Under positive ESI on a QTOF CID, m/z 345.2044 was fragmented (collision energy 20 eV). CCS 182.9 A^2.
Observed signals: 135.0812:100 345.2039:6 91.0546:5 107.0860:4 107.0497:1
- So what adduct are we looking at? [M+H]+
- Which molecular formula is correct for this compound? C17H24N6O2
- Predicted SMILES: CCOc1ccccc1CN1CCN(C(=O)Cn2cnnn2)C(C)C1
